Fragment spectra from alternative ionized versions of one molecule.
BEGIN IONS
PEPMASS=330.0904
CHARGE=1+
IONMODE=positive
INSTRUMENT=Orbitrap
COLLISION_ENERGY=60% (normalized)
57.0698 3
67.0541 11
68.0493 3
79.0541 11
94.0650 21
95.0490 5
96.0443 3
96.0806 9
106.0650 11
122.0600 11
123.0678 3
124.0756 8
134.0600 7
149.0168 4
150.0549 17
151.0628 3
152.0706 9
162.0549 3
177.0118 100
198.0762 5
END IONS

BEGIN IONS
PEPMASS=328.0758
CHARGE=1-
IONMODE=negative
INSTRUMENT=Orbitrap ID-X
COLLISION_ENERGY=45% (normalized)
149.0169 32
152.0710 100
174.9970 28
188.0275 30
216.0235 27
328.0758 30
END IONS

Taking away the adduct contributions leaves 329.0831 from 330.0904 as [M+H]+; 329.0831 from 328.0758 as [M-H]-.
1. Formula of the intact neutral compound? C16H15N3O3S
2. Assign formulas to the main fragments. from the [M+H]+ precursor, 177.0118 C8H5N2OS+, 150.0549 C8H8NO2+, 122.0600 C7H8NO+, 106.0650 C7H8N+, 94.0650 C6H8N+
3. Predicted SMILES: O=C(Nc1ccc2ncsc2c1)c1coc(C2CCOCC2)n1
